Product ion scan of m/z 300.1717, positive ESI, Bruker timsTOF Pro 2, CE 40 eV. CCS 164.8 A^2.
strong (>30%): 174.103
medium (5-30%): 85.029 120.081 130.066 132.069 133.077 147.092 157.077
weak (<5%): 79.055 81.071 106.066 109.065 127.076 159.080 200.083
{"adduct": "[M+H]+", "formula": "C17H21N3O2", "name": "N-[1-(2-methylphenyl)-1H-pyrazol-5-yl]-3-(oxolan-2-yl)propanamide", "smiles": "Cc1ccccc1-n1nccc1NC(=O)CCC1CCCO1"}
